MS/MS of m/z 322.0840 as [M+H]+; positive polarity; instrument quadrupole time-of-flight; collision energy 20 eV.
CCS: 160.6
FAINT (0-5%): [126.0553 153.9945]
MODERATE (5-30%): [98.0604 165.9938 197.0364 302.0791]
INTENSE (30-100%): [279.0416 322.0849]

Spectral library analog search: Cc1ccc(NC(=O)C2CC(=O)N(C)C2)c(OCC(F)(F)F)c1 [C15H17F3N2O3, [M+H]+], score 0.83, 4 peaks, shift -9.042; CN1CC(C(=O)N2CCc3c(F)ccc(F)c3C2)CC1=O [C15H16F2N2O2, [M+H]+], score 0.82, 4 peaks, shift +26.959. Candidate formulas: C12H14F3N3O2S (+2.6 ppm), C11H19ClF3NO2S (-3.1 ppm), C9H13ClF5N5 (-3.9 ppm), C9H21ClFN3O2S2 (+6.1 ppm), C9H21ClNO7P (+7.2 ppm); 71 CHNOPSFCl formulas within 10 ppm. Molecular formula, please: C12H14F3N3O2S. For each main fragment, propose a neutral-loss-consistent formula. 302.0791 C12H14F2N3O2S+, 279.0416 C10H10F3N2O2S+, 197.0364 C6H8F3N2S+, 165.9938 C5H3F3NS+, 98.0604 C5H8NO+. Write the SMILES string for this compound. CN1CC(C(=O)N(C)Cc2nc(C(F)(F)F)cs2)CC1=O.
